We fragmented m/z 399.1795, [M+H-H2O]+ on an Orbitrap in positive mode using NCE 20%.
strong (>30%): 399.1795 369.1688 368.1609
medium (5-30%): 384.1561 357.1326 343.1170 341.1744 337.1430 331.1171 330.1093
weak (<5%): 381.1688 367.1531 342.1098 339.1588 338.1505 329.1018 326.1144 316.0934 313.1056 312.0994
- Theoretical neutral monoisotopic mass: 416.1835
- Formula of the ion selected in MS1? C23H27O6+
- Assigned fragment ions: 369.1688 C22H25O5+; 368.1609 C22H24O5+; 330.1093 C18H18O6+
- Fragment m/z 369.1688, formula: C22H25O5+
- Which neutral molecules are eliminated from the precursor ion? CH2O (formaldehyde) to 369.1688
- Which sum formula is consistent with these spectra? C23H28O7
- Number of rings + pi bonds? 10
- What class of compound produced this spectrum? Phenylpropanoids and polyketides > Tannins > Hydrolyzable tannins
- Where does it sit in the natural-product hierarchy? Shikimates and Phenylpropanoids / Lignans
- Which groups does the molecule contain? alcohol, methoxy, benzene ring
- SMILES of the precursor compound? COc1cc2c(c(OC)c1OC)-c1c(cc3c(c1OC)OCO3)CC(C)C(C)(O)C2
- Which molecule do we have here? Besigomsin
